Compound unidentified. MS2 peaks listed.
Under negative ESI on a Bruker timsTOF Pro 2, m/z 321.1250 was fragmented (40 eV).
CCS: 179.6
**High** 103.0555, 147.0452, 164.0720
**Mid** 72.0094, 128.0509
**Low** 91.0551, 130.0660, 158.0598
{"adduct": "[M-H]-", "neutral_mass": "322.1317", "precursor_ion": "C19H17N2O3-", "fragments": "164.0720 C9H10NO2-, 147.0452 C9H7O2-, 128.0509 C9H6N-, 103.0555 C8H7-, 72.0094 C2H2NO2-", "formula": "C19H18N2O3", "rdbe": "12", "class": "Organic acids and derivatives > Carboxylic acids and derivatives", "groups": "carboxylic acid; amide; benzene ring; indole", "smiles": "O=C(Cc1c[nH]c2ccccc12)NC(Cc1ccccc1)C(=O)O", "name": "indole-3-acetyl-phenylalanine"}
